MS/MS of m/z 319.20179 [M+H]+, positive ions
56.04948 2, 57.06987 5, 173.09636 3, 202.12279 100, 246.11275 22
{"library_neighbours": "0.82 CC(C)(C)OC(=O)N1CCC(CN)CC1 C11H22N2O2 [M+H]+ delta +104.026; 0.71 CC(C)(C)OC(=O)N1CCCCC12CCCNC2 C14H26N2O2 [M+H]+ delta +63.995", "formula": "C18H26N2O3", "precursor_ion": "C18H27N2O3+", "fragments": "246.11275 C14H16NO3+; 202.12279 C13H16NO+; 57.06987 C4H9+", "smiles": "C1CC2(CCN1C(=O)OC(C)(C)C)CC(N)c1ccccc1O2", "instrument": "Orbitrap ID-X", "collision_energy": "20% (normalized)"}
